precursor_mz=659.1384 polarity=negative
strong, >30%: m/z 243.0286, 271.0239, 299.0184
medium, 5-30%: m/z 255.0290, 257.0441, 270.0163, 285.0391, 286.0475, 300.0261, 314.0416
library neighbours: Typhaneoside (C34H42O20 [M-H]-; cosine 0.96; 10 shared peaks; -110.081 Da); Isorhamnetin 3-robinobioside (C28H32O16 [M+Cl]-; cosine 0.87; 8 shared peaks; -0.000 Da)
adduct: [M+Cl]-
formula: C28H32O16
fragments: 271.0239 C14H7O6-, 270.0163 C14H6O6-, 255.0290 C14H7O5-
smiles: COc1cc(-c2oc3cc(O)cc(O)c3c(=O)c2OC2OC(CO)C(O)C(O)C2OC2OC(C)C(O)C(O)C2O)ccc1O
name: Isorhamnetin 3-neohesperidoside
reported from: Calendula officinalis, Zea mays
instrument: Orbitrap ID-X
collision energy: NCE 60
